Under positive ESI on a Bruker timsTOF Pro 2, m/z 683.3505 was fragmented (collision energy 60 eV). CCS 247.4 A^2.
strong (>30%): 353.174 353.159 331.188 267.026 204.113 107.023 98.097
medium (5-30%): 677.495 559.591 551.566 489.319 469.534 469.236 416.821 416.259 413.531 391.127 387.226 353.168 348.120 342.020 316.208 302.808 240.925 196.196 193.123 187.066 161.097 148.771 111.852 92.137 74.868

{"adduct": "[2M+Na]+", "neutral_mass": "330.1804", "formula": "C16H22N6O2", "rdbe": "9", "groups": "urea; pyrimidine", "smiles": "CCc1ncc(NC(=O)N2CCCCCC2c2noc(C)n2)cn1"}
